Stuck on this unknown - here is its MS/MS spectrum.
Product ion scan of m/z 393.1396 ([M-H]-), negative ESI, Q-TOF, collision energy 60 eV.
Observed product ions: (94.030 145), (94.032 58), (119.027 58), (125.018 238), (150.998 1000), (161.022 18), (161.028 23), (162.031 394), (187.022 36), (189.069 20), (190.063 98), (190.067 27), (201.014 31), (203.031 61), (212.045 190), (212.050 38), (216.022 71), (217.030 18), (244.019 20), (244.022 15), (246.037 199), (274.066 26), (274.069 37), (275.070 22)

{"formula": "C21H22N4O2S", "smiles": "CCOc1ccc(C(=O)Nc2nc3c(s2)CN(Cc2ccccc2)CC3)cn1", "name": "N-{5-benzyl-4H,5H,6H,7H-[1,3]thiazolo[5,4-c]pyridin-2-yl}-6-ethoxypyridine-3-carboxamide"}
